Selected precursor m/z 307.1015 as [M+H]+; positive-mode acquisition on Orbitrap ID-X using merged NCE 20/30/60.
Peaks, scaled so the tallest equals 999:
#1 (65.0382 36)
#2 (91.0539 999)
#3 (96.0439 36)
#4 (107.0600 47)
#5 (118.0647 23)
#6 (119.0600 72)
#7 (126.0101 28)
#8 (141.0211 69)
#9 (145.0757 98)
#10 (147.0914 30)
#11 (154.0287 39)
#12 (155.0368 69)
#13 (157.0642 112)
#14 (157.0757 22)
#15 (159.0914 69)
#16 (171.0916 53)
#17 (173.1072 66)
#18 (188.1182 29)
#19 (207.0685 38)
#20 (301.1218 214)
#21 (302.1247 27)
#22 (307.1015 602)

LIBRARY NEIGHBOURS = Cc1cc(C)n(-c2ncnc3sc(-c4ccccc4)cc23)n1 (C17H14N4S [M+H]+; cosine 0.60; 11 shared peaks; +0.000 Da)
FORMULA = C17H14N4S
FRAGMENTS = 91.0539 C7H7+
NAME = 3-(benzylsulfanyl)-5-methyl-5H-[1,2,4]triazino[5,6-b]indole
SMILES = Cn1c2ccccc2c2nnc(SCc3ccccc3)nc21
